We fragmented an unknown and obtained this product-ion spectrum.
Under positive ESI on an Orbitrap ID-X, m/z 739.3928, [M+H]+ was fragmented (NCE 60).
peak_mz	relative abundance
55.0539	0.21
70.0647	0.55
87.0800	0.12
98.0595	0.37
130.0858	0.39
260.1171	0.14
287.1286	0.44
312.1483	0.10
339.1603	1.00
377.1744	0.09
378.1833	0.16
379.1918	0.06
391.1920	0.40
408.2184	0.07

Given [M+H]+, one obtains M = 739.3928 - 1.0073 = 738.3855 Da.
5 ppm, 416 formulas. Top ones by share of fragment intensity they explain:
C42H53F3N2O6 -0.1 ppm, 100%
C40H55F5N2O3S +0.2 ppm, 100%
C40H50N8O6 +0.3 ppm, 100%
Result: C40H50N8O6 (+0.3 ppm, RDBE 20). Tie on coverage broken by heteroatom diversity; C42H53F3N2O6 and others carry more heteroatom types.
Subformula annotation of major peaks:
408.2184 C26H26N5+, loss of C14H25N3O6
391.1920 C26H23N4+, loss of C14H28N4O6
339.1603 C22H19N4+, loss of C18H32N4O6
287.1286 C18H15N4+, loss of C22H36N4O6
130.0858 C6H12NO2+, loss of C34H39N7O4
98.0595 C5H8NO+, loss of C35H43N7O5
87.0800 C5H11O+, loss of C35H40N8O5
70.0647 C4H8N+, loss of C36H43N7O6; pyrrolinium (proline/pyrrolidine immonium)
55.0539 C4H7+, loss of C36H44N8O6
These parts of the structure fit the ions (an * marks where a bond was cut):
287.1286 *c1ncc(-c2ccc(-c3ccc(-c4cnc(*)[nH]4)cc3)cc2)[nH]1
Answer: Daclatasvir; C40H50N8O6; COC(=O)NC(C(=O)N1CCCC1c1ncc(-c2ccc(-c3ccc(-c4cnc(C5CCCN5C(=O)C(NC(=O)OC)C(C)C)[nH]4)cc3)cc2)[nH]1)C(C)C
